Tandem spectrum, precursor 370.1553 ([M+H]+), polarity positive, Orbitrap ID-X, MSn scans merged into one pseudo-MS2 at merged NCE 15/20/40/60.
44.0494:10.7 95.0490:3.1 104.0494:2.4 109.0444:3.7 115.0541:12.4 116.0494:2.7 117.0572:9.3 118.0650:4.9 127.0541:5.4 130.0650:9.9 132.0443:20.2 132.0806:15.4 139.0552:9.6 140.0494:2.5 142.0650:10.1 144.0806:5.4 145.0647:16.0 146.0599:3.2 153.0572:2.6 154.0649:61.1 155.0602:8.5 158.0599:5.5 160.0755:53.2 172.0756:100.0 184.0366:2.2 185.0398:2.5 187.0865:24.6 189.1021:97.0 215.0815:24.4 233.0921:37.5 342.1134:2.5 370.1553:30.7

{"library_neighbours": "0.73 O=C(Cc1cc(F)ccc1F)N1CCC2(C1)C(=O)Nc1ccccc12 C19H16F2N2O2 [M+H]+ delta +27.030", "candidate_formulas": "C20H20FN3O3 (-2.3 ppm), C14H25ClFN3O5 (+3.6 ppm), C13H25FN3O6P (+4.1 ppm), C11H23N5O9 (-4.2 ppm); 42 CHNOPSFCl formulas within 5 ppm", "formula": "C20H20FN3O3", "fragments": "189.1021 C11H13N2O+; 172.0756 C11H10NO+; 154.0649 C11H8N+", "smiles": "COc1cc(F)cc(CNC(=O)N2CCC3(C2)C(=O)Nc2ccccc23)c1"}
